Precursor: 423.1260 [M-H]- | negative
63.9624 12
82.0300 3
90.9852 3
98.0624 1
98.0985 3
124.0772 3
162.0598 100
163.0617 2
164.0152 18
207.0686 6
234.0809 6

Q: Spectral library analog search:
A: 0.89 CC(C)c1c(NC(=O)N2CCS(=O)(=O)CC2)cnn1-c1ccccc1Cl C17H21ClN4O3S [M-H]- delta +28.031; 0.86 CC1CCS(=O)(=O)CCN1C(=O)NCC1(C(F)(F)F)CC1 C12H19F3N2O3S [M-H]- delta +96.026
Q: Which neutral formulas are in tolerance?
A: C19H25ClN4O3S (-0.7 ppm), C23H16F4N4 (+5.1 ppm), C21H21N4O4P (+7.6 ppm), C20H25FN2O3S2 (+9.9 ppm); 235 CHNOPSFCl formulas within 10 ppm
Q: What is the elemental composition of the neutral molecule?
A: C19H25ClN4O3S
Q: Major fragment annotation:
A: 234.0809 C12H13ClN3-; 162.0598 C6H12NO2S-; 63.9624 O2S-
Q: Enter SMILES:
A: CC1CN(C(=O)Nc2cnn(-c3ccc(Cl)cc3)c2C(C)C)CCS(=O)(=O)C1
Q: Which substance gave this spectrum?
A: N-[1-(4-chlorophenyl)-5-(propan-2-yl)-1H-pyrazol-4-yl]-6-methyl-1,1-dioxo-1lambda6,4-thiazepane-4-carboxamide
Q: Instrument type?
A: Bruker timsTOF Pro 2
Q: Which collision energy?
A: 40 eV
Q: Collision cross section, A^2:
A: 213.4
